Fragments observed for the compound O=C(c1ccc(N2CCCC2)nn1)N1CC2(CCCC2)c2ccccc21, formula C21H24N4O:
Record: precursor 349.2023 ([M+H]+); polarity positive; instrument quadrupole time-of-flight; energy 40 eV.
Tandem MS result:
77.0387 / 2 C6H5+
81.0449 / 3 C4H5N2+
104.0499 / 3 C7H6N+
119.0610 / 2 C7H7N2+
120.0815 / 30
131.0610 / 9 C8H7N2+
148.0765 / 43
176.0826 / 100 C9H10N3O+
CCS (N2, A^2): 191.0
